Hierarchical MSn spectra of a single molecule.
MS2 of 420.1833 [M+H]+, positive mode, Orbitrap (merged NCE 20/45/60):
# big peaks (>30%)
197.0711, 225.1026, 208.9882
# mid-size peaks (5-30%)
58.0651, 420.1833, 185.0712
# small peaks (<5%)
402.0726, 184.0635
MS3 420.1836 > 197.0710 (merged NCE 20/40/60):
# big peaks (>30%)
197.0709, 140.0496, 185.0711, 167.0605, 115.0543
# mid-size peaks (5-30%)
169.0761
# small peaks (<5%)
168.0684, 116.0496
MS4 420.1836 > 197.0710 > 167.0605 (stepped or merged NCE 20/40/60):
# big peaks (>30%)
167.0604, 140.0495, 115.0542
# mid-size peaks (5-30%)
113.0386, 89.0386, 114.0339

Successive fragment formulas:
C25H27ClN3O+ -(C13H18ClN)-> C12H9N2O+ -(CH2O)-> C11H7N2+
What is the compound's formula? C25H26ClN3O. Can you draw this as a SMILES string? O=c1c2cccn2c2ccccc2n1CCCN1CCC(c2ccc(Cl)cc2)CC1.
